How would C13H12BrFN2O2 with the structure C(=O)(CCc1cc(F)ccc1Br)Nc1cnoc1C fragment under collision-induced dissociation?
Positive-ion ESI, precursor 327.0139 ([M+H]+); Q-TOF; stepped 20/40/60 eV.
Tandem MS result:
72.0445 16 C3H6NO+
96.0374 11 C6H5F+
99.0554 16 C4H7N2O+
101.0389 13 C8H5+
102.0460 11 C8H6+
121.0451 16 C8H6F+
122.0531 100 C8H7F+
134.0528 14 C9H7F+
200.9716 45 C8H7BrF+
309.9872 18 C13H10BrFNO2+
